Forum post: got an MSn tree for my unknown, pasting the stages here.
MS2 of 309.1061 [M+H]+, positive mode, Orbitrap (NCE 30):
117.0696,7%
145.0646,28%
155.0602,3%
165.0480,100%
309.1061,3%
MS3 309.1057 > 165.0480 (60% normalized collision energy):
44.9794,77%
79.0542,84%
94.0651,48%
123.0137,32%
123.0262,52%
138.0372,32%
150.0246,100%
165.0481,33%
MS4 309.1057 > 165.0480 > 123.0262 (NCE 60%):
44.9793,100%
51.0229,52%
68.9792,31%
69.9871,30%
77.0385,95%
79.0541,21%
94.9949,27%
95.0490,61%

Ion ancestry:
C18H17N2OS+ -(C10H8O)-> C8H9N2S+ -(CH2N2)-> C7H7S+
FORMULA: C18H16N2OS
SMILES: Cc1ccc2nc(NC(=O)C3CC3c3ccccc3)sc2c1
